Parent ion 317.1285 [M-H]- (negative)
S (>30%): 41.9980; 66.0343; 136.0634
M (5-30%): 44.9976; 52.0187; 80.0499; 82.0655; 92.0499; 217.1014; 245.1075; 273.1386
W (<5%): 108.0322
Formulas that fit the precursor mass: C13H15FN8O (+1.5 ppm), C20H18N2O2 (-3.3 ppm), C13H23N2O5P (+4.1 ppm), C11H25F2N2O2PS (+4.8 ppm); 23 CHNOPSFCl formulas within 5 ppm
What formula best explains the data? C20H18N2O2
Structurally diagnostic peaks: 41.9980 = cyanate
Annotated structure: O=C(Nc1onc2c1CCCC2)c1ccc(-c2ccccc2)cc1
Which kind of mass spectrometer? Orbitrap ID-X
Energy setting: 60% (normalized)
